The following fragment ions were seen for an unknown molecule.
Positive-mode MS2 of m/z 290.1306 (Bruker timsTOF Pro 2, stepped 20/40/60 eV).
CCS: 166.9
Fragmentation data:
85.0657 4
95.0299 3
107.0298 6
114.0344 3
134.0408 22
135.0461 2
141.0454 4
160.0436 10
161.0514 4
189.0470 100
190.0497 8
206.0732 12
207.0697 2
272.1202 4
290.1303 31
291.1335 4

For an [M+H]+ ion, the uncharged species has mass 290.1306 - 1.0073 = 289.1233 Da.
Taking C15H16FN3O2 from the 25 candidates at 10 ppm (+2.3 ppm error, RDBE 9).
Explained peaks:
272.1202 C15H15FN3O+, loss of water (H2O)
206.0732 C10H9FN3O+, loss of C5H8O
189.0470 C10H6FN2O+, loss of C5H11NO
161.0514 C9H6FN2+, loss of C6H11NO2
160.0436 C9H5FN2+, loss of C6H12NO2
95.0299 C6H4F+, loss of C9H13N3O2
85.0657 C5H9O+, loss of C10H8FN3O
Parts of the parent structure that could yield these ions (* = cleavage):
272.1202 *CCCC(*)CNC(=O)c1ccn(-c2ccc(F)cc2)n1
206.0732 *NC(=O)c1ccn(-c2ccc(F)cc2)n1
189.0470 *C(=O)c1ccn(-c2ccc(F)cc2)n1
161.0514 *c1ccn(-c2ccc(F)cc2)n1
Thus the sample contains 1-(4-fluorophenyl)-N-[(oxolan-2-yl)methyl]-1H-pyrazole-3-carboxamide (C15H16FN3O2), drawn as c1cc(C(=O)NCC2CCCO2)nn1-c1ccc(F)cc1.
